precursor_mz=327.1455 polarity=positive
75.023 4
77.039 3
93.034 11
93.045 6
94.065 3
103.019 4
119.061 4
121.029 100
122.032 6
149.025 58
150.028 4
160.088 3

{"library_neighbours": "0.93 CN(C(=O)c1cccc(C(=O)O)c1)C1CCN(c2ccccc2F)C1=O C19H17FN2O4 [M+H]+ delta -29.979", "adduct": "[M+H]+", "formula": "C17H18N4O3", "diagnostic_ions": "77.039 = phenyl", "smiles": "O=C(O)c1cccc(C(=O)NCc2nnc(C3CC3)n2C2CC2)c1", "instrument": "Bruker timsTOF Pro 2", "collision_energy": "60 eV", "ccs": "183.6"}
